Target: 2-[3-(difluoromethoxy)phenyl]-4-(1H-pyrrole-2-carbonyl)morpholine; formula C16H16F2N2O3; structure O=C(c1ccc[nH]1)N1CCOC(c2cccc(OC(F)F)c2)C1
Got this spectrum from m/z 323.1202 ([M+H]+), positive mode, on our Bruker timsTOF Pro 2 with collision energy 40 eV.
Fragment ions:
mz 72.0454; int 9; label C3H6NO+ | mz 91.0547; int 9; label C7H7+ | mz 94.0292; int 100; label C5H4NO+ | mz 115.0551; int 5 | mz 117.0706; int 8 | mz 118.0658; int 13 | mz 119.0498; int 6 | mz 121.0652; int 7; label C8H9O+ | mz 127.0547; int 6; label C10H7+ | mz 141.0700; int 9 |
mz 145.0656; int 13 | mz 157.0462; int 7; label C8H7F2O+ | mz 162.0921; int 22 | mz 167.0733; int 16 | mz 168.0805; int 16 | mz 185.0655; int 9; label C9H9F2NO+ | mz 190.0866; int 16; label C11H12NO2+ | mz 212.0890; int 14; label C11H12F2NO+ | mz 230.0991; int 36; label C11H14F2NO2+ | mz 236.0891; int 6
Collision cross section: 165.4
